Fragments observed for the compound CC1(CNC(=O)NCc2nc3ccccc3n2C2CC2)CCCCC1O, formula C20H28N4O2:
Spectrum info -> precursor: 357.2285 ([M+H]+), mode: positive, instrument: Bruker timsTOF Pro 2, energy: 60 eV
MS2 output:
(102.034, 0.04) [C7H4N+] / (104.050, 0.02) / (119.061, 0.02) [C7H7N2+] / (129.045, 0.05) [C8H5N2+] / (130.066, 0.07) / (131.062, 0.19) [C8H7N2+] / (143.061, 0.17) [C9H7N2+] / (144.082, 0.02) / (154.066, 0.03) [C11H8N+] / (156.069, 0.55) [C10H8N2+] / (169.077, 0.31) [C11H9N2+] / (171.093, 1.00) [C11H11N2+] / (214.098, 0.07) [C12H12N3O+]
CCS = 192.0
